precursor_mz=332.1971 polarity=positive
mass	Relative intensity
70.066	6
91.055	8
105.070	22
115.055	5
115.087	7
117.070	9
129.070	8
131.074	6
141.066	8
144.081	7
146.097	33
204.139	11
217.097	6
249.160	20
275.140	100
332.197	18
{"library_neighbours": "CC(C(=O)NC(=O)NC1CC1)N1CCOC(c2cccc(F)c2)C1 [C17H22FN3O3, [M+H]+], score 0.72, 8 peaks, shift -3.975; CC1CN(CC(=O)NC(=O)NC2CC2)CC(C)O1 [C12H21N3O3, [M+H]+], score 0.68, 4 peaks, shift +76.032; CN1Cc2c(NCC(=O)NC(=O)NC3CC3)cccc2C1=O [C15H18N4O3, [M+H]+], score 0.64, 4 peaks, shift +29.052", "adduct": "[M+H]+", "candidate_formulas": "C18H25N3O3 (+0.7 ppm), C16H27F2N3S (+1.4 ppm), C11H25N9OS (-1.4 ppm), C12H27F2N3O5 (-6.2 ppm), C16H22FN7 (-6.8 ppm); 23 CHNOPSFCl formulas within 10 ppm", "formula": "C18H25N3O3", "fragments": "275.140 C15H19N2O3+; 249.160 C14H21N2O2+; 204.139 C13H18NO+; 146.097 C10H12N+; 141.066 C6H9N2O2+; 129.070 C10H9+; 117.070 C9H9+; 105.070 C8H9+", "groups": "amide; imide; tertiary amine; urea; benzene ring; morpholine", "smiles": "CC1COC(c2ccccc2)C(C)N1CC(=O)NC(=O)NC1CC1", "name": "3-cyclopropyl-1-[2-(3,5-dimethyl-2-phenylmorpholin-4-yl)acetyl]urea", "instrument": "Bruker timsTOF Pro 2", "collision_energy": "stepped 20/40/60 eV", "ccs": "183.7"}
